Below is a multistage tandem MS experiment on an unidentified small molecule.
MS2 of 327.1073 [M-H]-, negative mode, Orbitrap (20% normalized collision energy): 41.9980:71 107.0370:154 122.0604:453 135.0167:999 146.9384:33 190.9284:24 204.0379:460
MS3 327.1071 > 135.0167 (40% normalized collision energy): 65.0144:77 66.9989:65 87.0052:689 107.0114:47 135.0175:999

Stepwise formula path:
C14H14F3N4O2- -(C10H12N2O2)-> C4H2F3N2-
Question: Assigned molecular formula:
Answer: C14H15F3N4O2
Question: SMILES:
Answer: COc1cccc(NC(=O)NCCn2ccc(C(F)(F)F)n2)c1
